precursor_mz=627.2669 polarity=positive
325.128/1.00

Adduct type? [2M+Na]+
Give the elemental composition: C15H18N4O3
Which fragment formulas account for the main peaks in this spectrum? 325.128 C15H18N4NaO3+
Instrument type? Bruker timsTOF Pro 2
Collision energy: 20 eV
Collision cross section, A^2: 250.7
